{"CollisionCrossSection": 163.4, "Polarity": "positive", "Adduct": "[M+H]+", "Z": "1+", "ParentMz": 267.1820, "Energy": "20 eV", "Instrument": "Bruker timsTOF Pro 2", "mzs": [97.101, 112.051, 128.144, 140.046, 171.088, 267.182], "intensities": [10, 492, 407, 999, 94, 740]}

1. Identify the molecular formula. C13H22N4O2
2. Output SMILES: C1CCC(CN(C)C(=O)Cn2cnn(C)c2=O)CC1
